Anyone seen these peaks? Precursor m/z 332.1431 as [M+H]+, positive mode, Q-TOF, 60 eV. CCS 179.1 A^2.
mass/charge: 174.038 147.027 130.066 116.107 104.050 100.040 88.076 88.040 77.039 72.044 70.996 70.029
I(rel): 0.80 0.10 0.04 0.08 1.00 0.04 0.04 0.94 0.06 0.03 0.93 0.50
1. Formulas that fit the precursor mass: C9H23ClFN7OS (+0.3 ppm), C10H21N9S2 (-0.9 ppm), C17H21N3O2S (+1.1 ppm), C15H23FNO4P (+2.9 ppm), C10H24ClFN5O2P (+5.5 ppm); 53 CHNOPSFCl formulas within 10 ppm
2. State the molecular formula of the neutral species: C17H21N3O2S
3. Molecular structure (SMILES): CC1CCOCCN1C(=O)NCc1csc(-c2ccccc2)n1
